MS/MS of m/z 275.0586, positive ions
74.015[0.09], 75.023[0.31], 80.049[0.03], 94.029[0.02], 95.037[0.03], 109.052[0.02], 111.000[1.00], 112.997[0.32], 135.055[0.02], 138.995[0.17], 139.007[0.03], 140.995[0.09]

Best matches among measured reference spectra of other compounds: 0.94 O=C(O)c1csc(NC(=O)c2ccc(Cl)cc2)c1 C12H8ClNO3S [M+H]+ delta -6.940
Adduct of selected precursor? [M+H]+
Molecular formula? C14H11ClN2O2
Product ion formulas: 138.995 C7H4ClO+; 111.000 C6H4Cl+; 75.023 C6H3+; 74.015 C6H2+
Give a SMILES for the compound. O=C(c1ccccc1Cl)N1CCOc2ncccc21
MS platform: Bruker timsTOF Pro 2
Energy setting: 60 eV
Collision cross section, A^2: 156.1
